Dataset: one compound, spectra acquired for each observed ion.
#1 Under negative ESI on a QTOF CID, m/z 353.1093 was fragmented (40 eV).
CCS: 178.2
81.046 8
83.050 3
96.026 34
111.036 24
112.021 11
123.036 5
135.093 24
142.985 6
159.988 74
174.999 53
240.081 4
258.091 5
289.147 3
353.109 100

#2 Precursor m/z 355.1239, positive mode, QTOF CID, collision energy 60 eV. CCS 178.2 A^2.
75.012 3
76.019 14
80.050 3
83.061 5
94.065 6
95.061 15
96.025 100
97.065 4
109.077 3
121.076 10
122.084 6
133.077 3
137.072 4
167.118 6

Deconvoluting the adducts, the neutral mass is 354.1166 from 353.1093 as [M-H]-; 354.1166 from 355.1239 as [M+H]+.
Formula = C15H19FN4O3S
Fragments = from the [M+H]+ precursor, 122.084 C7H10N2+; 121.076 C7H9N2+; 96.025 C5H3FN+; 94.065 C6H8N+; 83.061 C4H7N2+
Smiles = S(=O)(=O)(NCC1CCCOC1c1ccnn1C)c1cncc(F)c1
